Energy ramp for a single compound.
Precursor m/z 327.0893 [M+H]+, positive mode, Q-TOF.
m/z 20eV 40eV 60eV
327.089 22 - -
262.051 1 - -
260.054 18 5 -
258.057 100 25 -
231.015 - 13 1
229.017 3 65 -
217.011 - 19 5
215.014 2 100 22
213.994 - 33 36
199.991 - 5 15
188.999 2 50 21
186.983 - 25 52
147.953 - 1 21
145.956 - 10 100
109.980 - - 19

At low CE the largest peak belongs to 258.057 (C11H14Cl2N3+); by high CE, 145.956 (C5H2Cl2N+) is largest.
fragments	258.057 C11H14Cl2N3+, 229.017 C9H9Cl2N3+, 215.014 C9H9Cl2N2+, 213.994 C8H6Cl2N3+, 199.991 C8H6Cl2N2+, 188.999 C7H7Cl2N2+, 186.983 C7H5Cl2N2+, 145.956 C5H2Cl2N+
formula	C13H16Cl2N6
smiles	C1CN(CCn2cncn2)CCN1c1ncc(Cl)cc1Cl
name	1-(3,5-dichloropyridin-2-yl)-4-[2-(1H-1,2,4-triazol-1-yl)ethyl]piperazine
